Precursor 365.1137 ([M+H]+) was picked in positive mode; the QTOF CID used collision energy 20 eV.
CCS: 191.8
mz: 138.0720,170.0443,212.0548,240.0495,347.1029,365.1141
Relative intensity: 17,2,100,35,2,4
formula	C18H18F2N2O2S
smiles	Cc1ccc(NC(=O)CSCC(=O)Nc2ccc(C)c(F)c2)cc1F
